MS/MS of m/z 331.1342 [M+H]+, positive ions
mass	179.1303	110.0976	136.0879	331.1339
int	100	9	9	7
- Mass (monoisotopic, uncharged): 330.1263
- Formulas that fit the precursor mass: C13H27ClO5S (+0.5 ppm), C15H18N6OS (+1.9 ppm), C14H19F5O3 (+4.5 ppm); 61 CHNOPSFCl formulas within 10 ppm
- Empirical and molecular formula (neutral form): C15H18N6OS
- Molecular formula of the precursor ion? C15H19N6OS+
- Translate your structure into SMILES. c1ncn(CC2CCCN(Cc3nc(-c4ccsc4)no3)C2)n1
- Instrument: Bruker timsTOF Pro 2
- CE: 20/40/60 eV combined
- CCS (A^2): 177.0
